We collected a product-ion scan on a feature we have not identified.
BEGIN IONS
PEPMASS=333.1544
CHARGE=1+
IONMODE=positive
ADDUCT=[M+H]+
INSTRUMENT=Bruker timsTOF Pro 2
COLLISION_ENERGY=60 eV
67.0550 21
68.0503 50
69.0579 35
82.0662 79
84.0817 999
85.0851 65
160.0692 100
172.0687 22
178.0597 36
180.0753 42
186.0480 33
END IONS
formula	C14H19F3N4O2
smiles	N(C(=O)C1(C)CCN(C(C)=O)C1)c1c(C)c(C(F)(F)F)nn1C
